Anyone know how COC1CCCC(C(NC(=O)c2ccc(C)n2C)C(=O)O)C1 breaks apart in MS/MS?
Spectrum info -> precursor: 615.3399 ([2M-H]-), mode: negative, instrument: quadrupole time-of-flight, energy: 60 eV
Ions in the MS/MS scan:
94.0666=0.537 "C6H8N-"
137.0714=0.117 "C7H9N2O-"
231.1517=0.313 "C14H19N2O-"
263.1780=0.614 "C15H23N2O2-"
307.1676=1.000 "C16H23N2O4-"
